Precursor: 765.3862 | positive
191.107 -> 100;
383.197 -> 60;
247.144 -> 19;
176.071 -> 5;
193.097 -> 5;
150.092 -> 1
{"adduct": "[2M+H]+", "formula": "C22H26N2O4", "fragments": "383.197 C22H27N2O4+, 247.144 C14H19N2O2+, 193.097 C10H13N2O2+, 191.107 C12H15O2+, 176.071 C10H10NO2+", "smiles": "CC(C)C(NC(=O)N1CCc2ccc(O)cc2C1)c1ccc2c(c1)OCCO2", "instrument": "Bruker timsTOF Pro 2", "collision_energy": "40 eV", "ccs": "274.0"}
